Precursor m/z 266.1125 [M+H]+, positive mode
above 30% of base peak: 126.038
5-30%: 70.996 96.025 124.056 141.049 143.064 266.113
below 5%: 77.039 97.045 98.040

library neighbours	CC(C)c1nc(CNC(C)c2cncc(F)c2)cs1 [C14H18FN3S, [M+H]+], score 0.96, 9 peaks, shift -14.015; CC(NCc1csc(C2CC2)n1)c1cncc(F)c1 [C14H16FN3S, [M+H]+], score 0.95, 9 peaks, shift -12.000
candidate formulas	C13H16FN3S (+1.2 ppm), C10H14F3N3O2 (+5.3 ppm), C12H21ClFNS (-5.7 ppm), C15H14F3N (-9.8 ppm); 17 CHNOPSFCl formulas within 10 ppm
formula	C13H16FN3S
smiles	CCc1nc(CNC(C)c2cncc(F)c2)cs1
name	[(2-ethyl-1,3-thiazol-4-yl)methyl][(1S)-1-(5-fluoropyridin-3-yl)ethyl]amine
instrument	Bruker timsTOF Pro 2
collision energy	20/40/60 eV combined
ccs	159.7
